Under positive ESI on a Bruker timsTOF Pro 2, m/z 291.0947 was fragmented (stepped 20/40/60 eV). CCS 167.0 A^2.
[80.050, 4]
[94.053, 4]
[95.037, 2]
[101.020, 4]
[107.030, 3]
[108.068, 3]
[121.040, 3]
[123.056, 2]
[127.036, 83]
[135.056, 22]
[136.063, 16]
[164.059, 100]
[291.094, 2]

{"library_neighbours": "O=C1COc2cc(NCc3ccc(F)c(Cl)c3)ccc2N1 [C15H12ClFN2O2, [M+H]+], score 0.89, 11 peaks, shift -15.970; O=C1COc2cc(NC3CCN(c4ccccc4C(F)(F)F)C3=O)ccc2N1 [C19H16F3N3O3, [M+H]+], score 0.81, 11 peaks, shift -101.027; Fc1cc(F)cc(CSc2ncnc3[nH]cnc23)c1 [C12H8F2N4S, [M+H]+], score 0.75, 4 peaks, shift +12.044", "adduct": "[M+H]+", "candidate_formulas": "C10H10N8O3 (-0.6 ppm), C10H15F5N2S (-0.6 ppm), C15H12F2N2O2 (+2.5 ppm), C15H15FN2OS (-5.1 ppm), C8H9F3N8O (+7.9 ppm); 45 CHNOPSFCl formulas within 10 ppm", "formula": "C15H12F2N2O2", "precursor_ion": "C15H13F2N2O2+", "groups": "lactam; aniline nitrogen; benzene ring; aryl fluoride", "smiles": "O=C1COc2cc(NCc3ccc(F)cc3F)ccc2N1", "name": "7-{[(2,4-difluorophenyl)methyl]amino}-3,4-dihydro-2H-1,4-benzoxazin-3-one"}
